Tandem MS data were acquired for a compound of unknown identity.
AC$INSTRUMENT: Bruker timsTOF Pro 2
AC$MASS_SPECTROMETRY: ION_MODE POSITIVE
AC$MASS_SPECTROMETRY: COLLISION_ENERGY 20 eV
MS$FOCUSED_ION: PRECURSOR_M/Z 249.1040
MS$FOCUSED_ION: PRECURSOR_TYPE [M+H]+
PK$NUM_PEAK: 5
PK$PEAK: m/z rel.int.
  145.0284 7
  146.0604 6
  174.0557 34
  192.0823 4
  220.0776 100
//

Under [M+H]+, neutral M equals 249.1040 - 1.0073 = 248.0967 Da.
Formula: C13H13FN2O2, +2.5 ppm, RDBE 8 (one of 17 candidates at 10 ppm).
Consistent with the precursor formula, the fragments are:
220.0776 C12H11FNO2+, loss of CH3N
192.0823 C11H11FNO+, loss of C2H3NO
174.0557 C10H8NO2+, loss of C3H6FN
146.0604 C9H8NO+, loss of C4H6FNO
145.0284 C9H5O2+, loss of C4H9FN2
Product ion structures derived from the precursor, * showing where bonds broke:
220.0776 *C(=O)c1ccccc1C(*)C(=O)N1CC(F)C1
192.0823 *c1ccccc1C(*)C(=O)N1CC(F)C1
174.0557 *C(=O)C1CNC(=O)c2ccccc21
146.0604 *C1CNC(=O)c2ccccc21
Matched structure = 4-(3-fluoroazetidine-1-carbonyl)-1,2,3,4-tetrahydroisoquinolin-1-one, C13H13FN2O2, O=C1NCC(C(=O)N2CC(F)C2)c2ccccc21
